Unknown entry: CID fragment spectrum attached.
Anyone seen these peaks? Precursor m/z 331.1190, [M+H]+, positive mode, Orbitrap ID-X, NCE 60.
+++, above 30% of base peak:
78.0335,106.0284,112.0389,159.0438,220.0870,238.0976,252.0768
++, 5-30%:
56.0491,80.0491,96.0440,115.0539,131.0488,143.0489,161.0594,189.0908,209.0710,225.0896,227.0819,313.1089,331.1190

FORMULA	C19H14N4O2
GROUPS	amide; benzene ring; pyridine
SMILES	Cc1cc(-c2nc3ncccc3o2)ccc1NC(=O)c1cccnc1
